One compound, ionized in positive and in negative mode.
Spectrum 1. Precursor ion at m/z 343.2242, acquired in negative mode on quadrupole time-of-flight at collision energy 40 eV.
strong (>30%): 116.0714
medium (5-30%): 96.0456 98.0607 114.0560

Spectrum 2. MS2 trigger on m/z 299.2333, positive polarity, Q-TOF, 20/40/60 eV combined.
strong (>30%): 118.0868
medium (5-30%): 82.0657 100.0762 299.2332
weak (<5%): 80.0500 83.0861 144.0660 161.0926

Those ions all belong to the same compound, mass 298.2260 from 343.2242 as [M+HCOO]-; 298.2260 from 299.2333 as [M+H]+.
1. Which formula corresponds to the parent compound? C16H30N2O3
2. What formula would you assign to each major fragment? from the [M+HCOO]- precursor, 116.0714 C5H10NO2-; 114.0560 C5H8NO2-; 98.0607 C5H8NO-; 96.0456 C5H6NO-
3. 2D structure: CC(C)C1CCCC(NC(=O)N2CC(O)CC2CO)CC1
